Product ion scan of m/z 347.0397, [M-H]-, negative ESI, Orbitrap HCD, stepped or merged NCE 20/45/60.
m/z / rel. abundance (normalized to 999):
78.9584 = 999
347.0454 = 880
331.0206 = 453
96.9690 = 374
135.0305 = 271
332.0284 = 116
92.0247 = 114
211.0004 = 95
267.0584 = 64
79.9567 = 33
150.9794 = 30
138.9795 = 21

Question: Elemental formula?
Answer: C10H13N4O8P
Question: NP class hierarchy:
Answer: Carbohydrates > Nucleosides
Question: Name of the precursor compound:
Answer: IMP
Question: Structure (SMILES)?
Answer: O=c1nc[nH]c2c1ncn2C1OC(COP(=O)(O)O)C(O)C1O
